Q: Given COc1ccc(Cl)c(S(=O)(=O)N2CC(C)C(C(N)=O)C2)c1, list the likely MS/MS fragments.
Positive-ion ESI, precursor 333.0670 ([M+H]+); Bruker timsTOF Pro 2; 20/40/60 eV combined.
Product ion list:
#1 77.0395 24 [C6H5+]
#2 111.0004 24 [C6H4Cl+]
#3 125.9873 49
#4 141.0107 65 [C7H6ClO+]
#5 204.9729 12 [C7H6ClO3S+]
#6 288.0463 100 [C12H15ClNO3S+]
#7 316.0413 37 [C13H15ClNO4S+]
#8 333.0682 6 [C13H18ClN2O4S+]
CCS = 167.4
